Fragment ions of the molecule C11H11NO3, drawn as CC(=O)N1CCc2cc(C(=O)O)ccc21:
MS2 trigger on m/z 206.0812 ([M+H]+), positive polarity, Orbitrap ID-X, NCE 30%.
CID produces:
(118.0651,76) [C8H8N+]
(120.0807,1000) [C8H10N+]
(146.0600,95) [C9H8NO+]
(160.0756,35) [C10H10NO+]
(162.0915,68) [C10H12NO+]
(164.0706,303) [C9H10NO2+]
(188.0705,42) [C11H10NO2+]
(206.0812,214) [C11H12NO3+]
